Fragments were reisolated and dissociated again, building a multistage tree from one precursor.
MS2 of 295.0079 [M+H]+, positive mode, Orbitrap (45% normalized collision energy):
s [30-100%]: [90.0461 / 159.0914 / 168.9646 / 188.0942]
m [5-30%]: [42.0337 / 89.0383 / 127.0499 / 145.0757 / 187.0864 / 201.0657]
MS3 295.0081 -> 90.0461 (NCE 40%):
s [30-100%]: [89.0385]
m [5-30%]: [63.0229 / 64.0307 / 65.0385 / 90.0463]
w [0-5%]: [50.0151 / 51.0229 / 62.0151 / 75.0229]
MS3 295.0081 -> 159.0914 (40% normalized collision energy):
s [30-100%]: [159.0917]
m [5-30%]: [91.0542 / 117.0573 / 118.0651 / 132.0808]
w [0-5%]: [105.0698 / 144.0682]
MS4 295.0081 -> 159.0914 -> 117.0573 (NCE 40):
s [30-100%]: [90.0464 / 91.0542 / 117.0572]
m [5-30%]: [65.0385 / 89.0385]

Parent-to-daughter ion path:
C12H12BrN2O2+ -(C5H6BrN2O2)-> C7H6+
C12H12BrN2O2+ -(C2HBrO2)-> C10H11N2+ -(C2H4N)-> C8H7N+
1. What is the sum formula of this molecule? C12H11BrN2O2
2. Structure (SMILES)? Cc1cc(Oc2nccn(C)c2=O)ccc1Br
